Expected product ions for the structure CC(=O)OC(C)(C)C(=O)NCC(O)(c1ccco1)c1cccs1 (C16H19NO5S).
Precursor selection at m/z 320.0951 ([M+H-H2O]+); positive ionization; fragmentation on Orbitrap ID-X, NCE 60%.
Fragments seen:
(43.0177, 231) (81.0332, 180) (97.0104, 238) (135.0260, 186) (147.0261, 999) (151.0447, 199) (162.0369, 666) (171.0261, 218) (172.0339, 444) (187.0575, 200) (188.0527, 212) (189.0605, 172) (199.0448, 131) (200.0289, 223) (202.0684, 130) (216.0476, 209)
